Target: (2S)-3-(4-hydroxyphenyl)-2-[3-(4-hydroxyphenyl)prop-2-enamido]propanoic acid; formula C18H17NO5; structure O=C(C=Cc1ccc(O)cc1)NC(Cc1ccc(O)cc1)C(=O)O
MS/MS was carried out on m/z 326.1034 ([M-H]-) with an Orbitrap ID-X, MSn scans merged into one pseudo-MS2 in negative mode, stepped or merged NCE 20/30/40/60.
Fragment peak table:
{119.0501, 1000} | {145.0293, 400} | {282.1118, 371} | {117.0345, 369} | {134.0610, 222} | {206.0451, 184} | {326.1009, 144} | {146.0610, 129} | {93.0345, 96} | {163.0399, 62} | {162.0559, 60} | {147.0450, 59} | {133.0531, 36} | {41.9983, 34} | {174.0556, 30} | {100.0039, 29} | {89.0396, 29} | {180.0662, 27} | {65.0395, 23} | {132.0580, 22}
